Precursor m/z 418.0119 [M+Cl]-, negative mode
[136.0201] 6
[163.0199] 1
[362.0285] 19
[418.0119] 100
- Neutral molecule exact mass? 383.0439
- Which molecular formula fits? C17H12F3NO4S
- What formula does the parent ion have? C17H12ClF3NO4S-
- Major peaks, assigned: 136.0201 C7H3FNO-
- Chemical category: Organic oxygen compounds > Organooxygen compounds > Ethers
- Give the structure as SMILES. CS(=O)(=O)c1ccc(Oc2cc(F)cc(C#N)c2)c2c1C(O)C(F)(F)C2
- Instrument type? Orbitrap ID-X, MSn scans merged into one pseudo-MS2
- Collision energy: NCE 15/20/40/60 merged
